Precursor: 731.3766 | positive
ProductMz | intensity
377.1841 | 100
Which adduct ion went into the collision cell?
[2M+Na]+
Molecule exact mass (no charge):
354.1943
Elemental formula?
C21H26N2O3
Fragment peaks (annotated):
377.1841 C21H26N2NaO3+
Instrument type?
Bruker timsTOF Pro 2
Energy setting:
60 eV
Collision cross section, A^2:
257.8
